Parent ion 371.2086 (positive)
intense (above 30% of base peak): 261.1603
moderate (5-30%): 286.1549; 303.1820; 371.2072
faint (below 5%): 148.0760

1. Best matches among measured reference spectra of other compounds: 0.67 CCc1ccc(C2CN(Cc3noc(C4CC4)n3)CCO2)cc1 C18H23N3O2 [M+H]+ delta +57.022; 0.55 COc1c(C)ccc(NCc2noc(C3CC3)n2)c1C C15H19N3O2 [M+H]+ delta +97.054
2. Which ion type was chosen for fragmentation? [M+H]+
3. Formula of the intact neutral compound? C20H26N4O3
4. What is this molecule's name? 4-[(5-cyclopropyl-1,2,4-oxadiazol-3-yl)methyl]-N-(pentan-3-yl)-3,4-dihydro-2H-1,4-benzoxazine-2-carboxamide
5. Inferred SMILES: CCC(CC)NC(=O)C1CN(Cc2noc(C3CC3)n2)c2ccccc2O1
6. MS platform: Bruker timsTOF Pro 2
7. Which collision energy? 20 eV
8. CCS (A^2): 184.1
